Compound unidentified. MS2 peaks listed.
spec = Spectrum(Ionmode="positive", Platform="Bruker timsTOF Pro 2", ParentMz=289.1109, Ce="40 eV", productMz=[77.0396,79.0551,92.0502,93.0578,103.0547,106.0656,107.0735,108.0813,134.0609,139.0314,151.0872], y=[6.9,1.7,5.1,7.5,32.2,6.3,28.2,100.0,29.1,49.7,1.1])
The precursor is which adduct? [M+H]+. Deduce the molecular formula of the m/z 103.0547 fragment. C8H7+. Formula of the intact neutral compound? C16H17ClN2O. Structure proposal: c1cncc(C)c1CC(=O)NC(C)c1ccccc1Cl. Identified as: N-[(1S)-1-(2-chlorophenyl)ethyl]-2-(3-methylpyridin-4-yl)acetamide.
